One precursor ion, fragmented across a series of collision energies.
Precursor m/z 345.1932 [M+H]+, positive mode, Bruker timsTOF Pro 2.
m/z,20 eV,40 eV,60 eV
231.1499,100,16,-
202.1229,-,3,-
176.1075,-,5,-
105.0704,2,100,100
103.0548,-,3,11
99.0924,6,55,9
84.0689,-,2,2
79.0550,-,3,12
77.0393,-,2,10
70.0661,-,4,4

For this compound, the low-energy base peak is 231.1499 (C14H19N2O+) and the high-energy base peak is 105.0704 (C8H9+).
1. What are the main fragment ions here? 231.1499 C14H19N2O+; 105.0704 C8H9+; 103.0548 C8H7+; 99.0924 C5H11N2+; 79.0550 C6H7+
2. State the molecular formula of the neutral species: C18H24N4O3
3. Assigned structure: COCc1noc(CN2CCN(C(=O)C(C)c3ccccc3)CC2)n1
